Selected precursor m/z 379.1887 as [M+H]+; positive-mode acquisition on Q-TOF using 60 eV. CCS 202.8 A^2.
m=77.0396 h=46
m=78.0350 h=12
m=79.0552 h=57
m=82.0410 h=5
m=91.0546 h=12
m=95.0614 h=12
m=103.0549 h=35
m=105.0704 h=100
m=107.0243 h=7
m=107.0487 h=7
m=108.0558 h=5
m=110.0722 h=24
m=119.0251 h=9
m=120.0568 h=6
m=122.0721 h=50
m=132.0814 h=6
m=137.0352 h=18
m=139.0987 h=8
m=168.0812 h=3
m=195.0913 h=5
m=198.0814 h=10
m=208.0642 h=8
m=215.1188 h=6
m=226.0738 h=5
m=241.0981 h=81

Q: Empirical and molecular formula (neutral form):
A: C20H22N6O2
Q: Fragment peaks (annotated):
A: 241.0981 C14H13N2O2+; 137.0352 C6H5N2O2+; 122.0721 C6H8N3+; 110.0722 C5H8N3+; 105.0704 C8H9+; 103.0549 C8H7+; 79.0552 C6H7+; 77.0396 C6H5+
Q: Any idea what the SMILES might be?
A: Cc1cccc(Oc2ccc(NC(=O)N3CCC(c4nnc[nH]4)C3)cn2)c1C
